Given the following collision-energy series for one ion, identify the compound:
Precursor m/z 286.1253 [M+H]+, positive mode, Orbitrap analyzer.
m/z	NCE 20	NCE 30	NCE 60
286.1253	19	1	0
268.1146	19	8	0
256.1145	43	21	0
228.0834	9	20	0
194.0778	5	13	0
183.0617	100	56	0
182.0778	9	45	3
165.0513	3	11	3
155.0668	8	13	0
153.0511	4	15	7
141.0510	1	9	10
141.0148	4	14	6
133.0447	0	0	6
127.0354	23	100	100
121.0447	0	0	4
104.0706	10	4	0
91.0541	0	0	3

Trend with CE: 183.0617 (C10H9F2O+) dominant early, 127.0354 (C7H5F2+) dominant late.
Q: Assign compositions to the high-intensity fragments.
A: 268.1146 C14H16F2NO2+; 256.1145 C13H16F2NO2+; 228.0834 C11H12F2NO2+; 194.0778 C11H10F2N+; 183.0617 C10H9F2O+; 182.0778 C10H10F2N+; 165.0513 C10H7F2+; 155.0668 C9H9F2+
Q: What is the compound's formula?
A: C14H17F2NO3
Q: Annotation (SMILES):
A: CCOC(=O)CNC1CCOC1c1ccc(F)c(F)c1
